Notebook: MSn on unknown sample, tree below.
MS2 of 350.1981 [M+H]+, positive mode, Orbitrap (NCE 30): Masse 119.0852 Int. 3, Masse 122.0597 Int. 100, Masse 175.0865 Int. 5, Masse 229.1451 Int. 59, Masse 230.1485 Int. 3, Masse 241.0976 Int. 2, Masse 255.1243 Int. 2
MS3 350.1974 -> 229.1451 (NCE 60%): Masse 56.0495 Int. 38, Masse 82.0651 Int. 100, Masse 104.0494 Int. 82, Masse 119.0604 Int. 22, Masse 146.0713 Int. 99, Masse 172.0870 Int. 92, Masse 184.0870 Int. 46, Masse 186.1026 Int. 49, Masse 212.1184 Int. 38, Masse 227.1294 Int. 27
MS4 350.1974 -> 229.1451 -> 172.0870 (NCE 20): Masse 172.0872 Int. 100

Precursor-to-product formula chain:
C20H24N5O+ -(C7H7NO)-> C13H17N4+ -(C3H7N)-> C10H10N3+
Question: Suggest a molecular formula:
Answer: C20H23N5O
Question: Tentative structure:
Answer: Cc1cc(C(=O)N2CCC(c3nc(-c4ccccc4)n[nH]3)CC2)c(C)[nH]1
